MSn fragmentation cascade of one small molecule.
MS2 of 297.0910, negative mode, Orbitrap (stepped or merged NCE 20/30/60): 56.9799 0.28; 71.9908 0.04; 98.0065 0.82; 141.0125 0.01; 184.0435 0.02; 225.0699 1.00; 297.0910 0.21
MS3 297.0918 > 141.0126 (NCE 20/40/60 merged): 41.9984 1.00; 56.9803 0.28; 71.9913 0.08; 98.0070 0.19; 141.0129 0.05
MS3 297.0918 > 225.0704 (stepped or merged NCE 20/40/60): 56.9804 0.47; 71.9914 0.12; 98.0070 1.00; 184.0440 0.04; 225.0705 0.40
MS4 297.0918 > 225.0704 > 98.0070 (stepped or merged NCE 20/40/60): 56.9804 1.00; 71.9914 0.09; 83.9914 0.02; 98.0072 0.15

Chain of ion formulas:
C13H17N2O4S- -(C8H12O3)-> C5H5N2OS-
C13H17N2O4S- -(C3H4O2)-> C10H13N2O2S- -(C6H9NO2)-> C4H4NS-
1. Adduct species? [M-H]-
2. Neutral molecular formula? C13H18N2O4S
3. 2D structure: Cc1nscc1C(=O)N(CCC(=O)O)CC1CCCO1
